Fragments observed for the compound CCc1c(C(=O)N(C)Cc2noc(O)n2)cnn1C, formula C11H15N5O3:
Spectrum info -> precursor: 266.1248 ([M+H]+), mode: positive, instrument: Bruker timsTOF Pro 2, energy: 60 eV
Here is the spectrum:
**dominant (over 30%)** 94.0531 [C5H6N2+]	122.0483	137.0724 [C7H9N2O+]
**intermediate (5 to 30%)** 67.0192	81.0219	83.0604 [C4H7N2+]	93.0456 [C5H5N2+]	95.0371	107.0611 [C6H7N2+]	109.0402 [C5H5N2O+]	109.0766 [C6H9N2+]	121.0406 [C6H5N2O+]	135.0561 [C7H7N2O+]
**minor (up to 5%)** 68.0504
